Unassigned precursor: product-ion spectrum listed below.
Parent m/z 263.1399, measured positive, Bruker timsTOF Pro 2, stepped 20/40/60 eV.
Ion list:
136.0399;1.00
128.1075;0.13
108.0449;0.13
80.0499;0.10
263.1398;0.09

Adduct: [M+H]+
Formula: C14H18N2O3
Smiles: Cc1ccc(C(=O)N2CCOC3CCCC32)c(=O)[nH]1
